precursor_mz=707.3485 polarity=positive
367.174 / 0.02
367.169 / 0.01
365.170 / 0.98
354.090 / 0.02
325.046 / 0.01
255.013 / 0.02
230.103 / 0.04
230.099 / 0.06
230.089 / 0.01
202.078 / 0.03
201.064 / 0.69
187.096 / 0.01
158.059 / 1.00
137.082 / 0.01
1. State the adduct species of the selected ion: [2M+Na]+
2. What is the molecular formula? C17H22N6O2
3. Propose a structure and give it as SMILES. Cc1cc(C)c(CNC(=O)N2CCN(c3ncccn3)CC2)c(=O)[nH]1
4. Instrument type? Bruker timsTOF Pro 2
5. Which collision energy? 60 eV
6. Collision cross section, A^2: 257.9
